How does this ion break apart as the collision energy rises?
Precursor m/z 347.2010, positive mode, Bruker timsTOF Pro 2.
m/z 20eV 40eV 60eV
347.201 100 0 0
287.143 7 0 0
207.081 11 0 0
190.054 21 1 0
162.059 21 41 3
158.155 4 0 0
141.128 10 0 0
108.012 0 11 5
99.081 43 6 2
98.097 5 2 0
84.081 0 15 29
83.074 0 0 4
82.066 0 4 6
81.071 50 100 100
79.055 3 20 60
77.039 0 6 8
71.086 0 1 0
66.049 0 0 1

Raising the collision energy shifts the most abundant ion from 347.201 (C16H31N2O4S+) to 81.071 (C6H9+).
Adduct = [M+H]+
Fragments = 190.054 C7H12NO3S+; 162.059 C6H12NO2S+; 141.128 C9H17O+; 108.012 C2H6NO2S+; 99.081 C6H11O+; 84.081 C5H10N+; 81.071 C6H9+; 79.055 C6H7+
Formula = C16H30N2O4S
Smiles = CC(C)OC1CC(NC(=O)C2CCN(S(C)(=O)=O)CC2)C1(C)C
